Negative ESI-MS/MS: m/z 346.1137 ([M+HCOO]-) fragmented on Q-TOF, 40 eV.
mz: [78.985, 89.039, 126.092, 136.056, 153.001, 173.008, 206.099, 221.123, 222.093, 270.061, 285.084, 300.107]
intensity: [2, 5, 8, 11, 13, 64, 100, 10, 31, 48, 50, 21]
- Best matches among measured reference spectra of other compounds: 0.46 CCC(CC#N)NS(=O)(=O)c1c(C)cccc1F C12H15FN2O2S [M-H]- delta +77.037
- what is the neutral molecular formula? C14H20FNO3S
- What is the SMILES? CCCCC(=O)NC(C)c1ccc(S(C)(=O)=O)c(F)c1
